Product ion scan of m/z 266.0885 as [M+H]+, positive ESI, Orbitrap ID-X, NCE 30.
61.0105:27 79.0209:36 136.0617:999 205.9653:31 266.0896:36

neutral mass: 265.0811
formula: C10H11N5O4
groups: aldehyde; alcohol; imidazole; pyrimidine
name: Adenosine dialdehyde
smiles: Nc1ncnc2c1ncn2C(C=O)OC(C=O)CO
